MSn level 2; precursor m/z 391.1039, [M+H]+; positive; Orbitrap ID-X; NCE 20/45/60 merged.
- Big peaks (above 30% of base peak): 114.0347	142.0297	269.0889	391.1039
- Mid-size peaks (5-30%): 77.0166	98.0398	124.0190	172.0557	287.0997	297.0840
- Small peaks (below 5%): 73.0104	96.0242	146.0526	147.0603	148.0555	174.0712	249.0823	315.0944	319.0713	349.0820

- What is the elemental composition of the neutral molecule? C18H16F2N4O2S
- Structure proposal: NC1=NC2(c3cc(NC(=O)c4ccc(F)cn4)ccc3F)COCC2CS1
